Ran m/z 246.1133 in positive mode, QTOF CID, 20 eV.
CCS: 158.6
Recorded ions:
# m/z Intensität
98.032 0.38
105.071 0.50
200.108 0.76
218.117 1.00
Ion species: [M+H-H2O]+
Formulas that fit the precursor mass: C7H17N7O2S (+0.5 ppm), C7H14F5N5 (-1.3 ppm), C14H17NO4 (+3.2 ppm), C12H22FNS2 (-4.5 ppm); 16 CHNOPSFCl formulas within 10 ppm
Molecular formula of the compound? C14H17NO4
Parent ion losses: CO (carbon monoxide) to 218.117, CH2O2 (formic acid (or H2O + CO)) to 200.108
Compound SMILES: O=C(O)c1cccc(CCNC(=O)C2CCCO2)c1
